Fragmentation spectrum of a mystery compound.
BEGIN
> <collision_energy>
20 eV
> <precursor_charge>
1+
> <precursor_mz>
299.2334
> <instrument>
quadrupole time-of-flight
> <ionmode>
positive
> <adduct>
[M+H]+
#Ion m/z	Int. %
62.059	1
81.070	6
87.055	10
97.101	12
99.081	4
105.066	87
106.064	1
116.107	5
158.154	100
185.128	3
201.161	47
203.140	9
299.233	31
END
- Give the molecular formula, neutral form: C16H30N2O3
- 2D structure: CC1CCCCC1OCCNC(=O)NC(C)(CO)C1CC1
